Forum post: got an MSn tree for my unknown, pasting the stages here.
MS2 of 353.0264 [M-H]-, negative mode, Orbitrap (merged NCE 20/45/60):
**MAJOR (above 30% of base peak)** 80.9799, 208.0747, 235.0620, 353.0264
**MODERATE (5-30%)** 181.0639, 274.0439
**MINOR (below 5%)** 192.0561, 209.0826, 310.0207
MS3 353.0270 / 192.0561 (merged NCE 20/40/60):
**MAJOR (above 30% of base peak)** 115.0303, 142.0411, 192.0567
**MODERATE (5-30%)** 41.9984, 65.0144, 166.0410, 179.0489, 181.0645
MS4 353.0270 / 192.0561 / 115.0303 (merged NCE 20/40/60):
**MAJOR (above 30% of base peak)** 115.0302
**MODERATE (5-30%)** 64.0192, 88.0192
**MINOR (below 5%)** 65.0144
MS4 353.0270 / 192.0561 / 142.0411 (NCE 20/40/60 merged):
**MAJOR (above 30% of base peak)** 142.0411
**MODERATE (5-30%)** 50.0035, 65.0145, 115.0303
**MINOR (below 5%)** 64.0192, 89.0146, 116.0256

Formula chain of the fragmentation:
C17H10ClN4OS-, minus C5H4ClNOS gives C12H6N3-, minus C4H2 gives C8H4N3-
FORMULA	C17H11ClN4OS
SMILES	O=C(Nc1ccc(-c2nc3ccncc3[nH]2)cc1)c1csc(Cl)c1
